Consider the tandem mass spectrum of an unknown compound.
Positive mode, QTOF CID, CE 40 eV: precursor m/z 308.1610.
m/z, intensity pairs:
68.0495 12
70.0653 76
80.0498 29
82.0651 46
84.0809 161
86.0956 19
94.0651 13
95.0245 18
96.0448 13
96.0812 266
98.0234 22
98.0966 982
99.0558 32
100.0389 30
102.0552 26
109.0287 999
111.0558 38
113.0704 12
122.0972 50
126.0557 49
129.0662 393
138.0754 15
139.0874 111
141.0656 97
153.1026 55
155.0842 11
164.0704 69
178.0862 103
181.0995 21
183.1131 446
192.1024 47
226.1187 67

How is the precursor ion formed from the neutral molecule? [M+H]+
Mass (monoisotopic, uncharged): 307.1532
What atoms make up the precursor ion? C15H22N3O4+
Which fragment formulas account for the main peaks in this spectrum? 183.1131 C9H15N2O2+; 178.0862 C10H12NO2+; 139.0874 C7H11N2O+; 129.0662 C5H9N2O2+; 109.0287 C6H5O2+; 98.0966 C6H12N+; 96.0812 C6H10N+; 84.0809 C5H10N+
Suggest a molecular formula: C15H21N3O4
Molecular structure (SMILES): Cc1ccoc1C(=O)NC1CCN(CC2COC(=O)N2)CC1
